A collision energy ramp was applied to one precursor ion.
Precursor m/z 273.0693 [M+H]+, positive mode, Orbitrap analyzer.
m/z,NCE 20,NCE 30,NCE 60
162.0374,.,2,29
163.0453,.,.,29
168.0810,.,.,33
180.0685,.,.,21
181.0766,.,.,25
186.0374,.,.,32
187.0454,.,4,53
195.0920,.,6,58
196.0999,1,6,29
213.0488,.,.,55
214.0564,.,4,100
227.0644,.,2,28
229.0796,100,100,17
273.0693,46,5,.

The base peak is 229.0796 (C13H13N2S+) when the collision energy is low and 214.0564 (C12H10N2S+) when it is high.
Q: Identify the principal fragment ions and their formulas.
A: 229.0796 C13H13N2S+; 227.0644 C13H11N2S+; 214.0564 C12H10N2S+; 213.0488 C12H9N2S+; 163.0453 C9H9NS+; 162.0374 C9H8NS+
Q: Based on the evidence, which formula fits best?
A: C14H12N2O2S
Q: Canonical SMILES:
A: c1ccn(-c2c(C(=O)O)sc3nc(C)cc(C)c23)c1
